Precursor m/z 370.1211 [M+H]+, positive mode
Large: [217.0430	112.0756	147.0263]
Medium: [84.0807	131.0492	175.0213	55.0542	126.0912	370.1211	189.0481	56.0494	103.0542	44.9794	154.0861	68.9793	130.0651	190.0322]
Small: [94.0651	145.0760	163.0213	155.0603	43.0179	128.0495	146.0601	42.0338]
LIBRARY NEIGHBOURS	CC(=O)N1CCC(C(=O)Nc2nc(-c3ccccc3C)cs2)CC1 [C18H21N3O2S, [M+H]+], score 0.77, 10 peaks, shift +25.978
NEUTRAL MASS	369.1147
FORMULA	C19H19N3O3S
FRAGMENTS	217.0430 C11H9N2OS+; 126.0912 C7H12NO+; 112.0756 C6H10NO+; 84.0807 C5H10N+; 55.0542 C4H7+
SMILES	CC(=O)N1CCC(C(=O)Nc2nc(-c3cc4ccccc4o3)cs2)CC1
INSTRUMENT	Orbitrap ID-X, MSn scans merged into one pseudo-MS2
COLLISION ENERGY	NCE 20/30/40/60 merged
